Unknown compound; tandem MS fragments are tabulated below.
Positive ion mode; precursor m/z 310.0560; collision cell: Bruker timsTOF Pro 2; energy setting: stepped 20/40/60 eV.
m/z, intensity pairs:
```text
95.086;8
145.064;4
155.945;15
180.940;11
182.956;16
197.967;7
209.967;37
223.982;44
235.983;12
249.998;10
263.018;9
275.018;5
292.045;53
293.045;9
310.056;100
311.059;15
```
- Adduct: [M+H]+
- Top-ranked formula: C13H16BrN3O
- Candidate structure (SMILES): CC1CC(CO)CN(c2ncc(Br)cc2C#N)C1
